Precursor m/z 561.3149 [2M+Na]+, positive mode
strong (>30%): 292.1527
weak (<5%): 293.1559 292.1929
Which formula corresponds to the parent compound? C14H23NO4
Precursor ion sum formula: C28H46N2NaO8+
Instrument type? Bruker timsTOF Pro 2
Energy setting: 60 eV
Collision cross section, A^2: 223.0
